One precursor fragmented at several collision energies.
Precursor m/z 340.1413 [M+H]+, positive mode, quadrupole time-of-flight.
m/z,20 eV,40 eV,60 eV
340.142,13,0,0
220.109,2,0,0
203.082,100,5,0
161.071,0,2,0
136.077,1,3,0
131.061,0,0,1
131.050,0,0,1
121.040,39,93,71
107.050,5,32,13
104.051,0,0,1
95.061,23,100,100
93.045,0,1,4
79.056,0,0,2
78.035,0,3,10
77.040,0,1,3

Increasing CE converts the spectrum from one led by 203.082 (C11H11N2O2+) to one led by 95.061 (C5H7N2+).
Question: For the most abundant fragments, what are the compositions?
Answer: 203.082 C11H11N2O2+, 121.040 C6H5N2O+, 107.050 C7H7O+, 95.061 C5H7N2+
Question: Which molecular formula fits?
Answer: C17H17N5O3
Question: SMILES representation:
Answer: COc1ccccc1C(NC(=O)Nc1ccncc1)c1noc(C)n1
